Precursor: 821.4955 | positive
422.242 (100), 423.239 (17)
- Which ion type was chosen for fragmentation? [2M+Na]+
- Neutral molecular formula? C23H33N3O3
- Calculated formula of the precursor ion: C46H66N6NaO6+
- Interpreted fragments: 422.242 C23H33N3NaO3+
- Which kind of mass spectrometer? Bruker timsTOF Pro 2
- Energy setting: 20 eV
- CCS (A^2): 283.9
